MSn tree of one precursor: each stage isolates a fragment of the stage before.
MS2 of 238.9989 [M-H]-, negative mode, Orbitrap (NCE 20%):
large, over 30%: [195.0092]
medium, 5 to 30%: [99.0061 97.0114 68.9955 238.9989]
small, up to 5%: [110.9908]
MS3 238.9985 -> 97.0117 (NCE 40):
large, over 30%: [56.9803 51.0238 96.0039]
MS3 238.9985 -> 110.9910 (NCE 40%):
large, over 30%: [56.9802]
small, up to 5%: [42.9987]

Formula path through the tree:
C8H6F3O3S- -(C3HF3O3)-> C5H5S-
C8H6F3O3S- -(C3H3F3O2)-> C5H3OS-
{"formula": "C8H7F3O3S", "smiles": "O=C(O)c1ccc(COCC(F)(F)F)s1"}
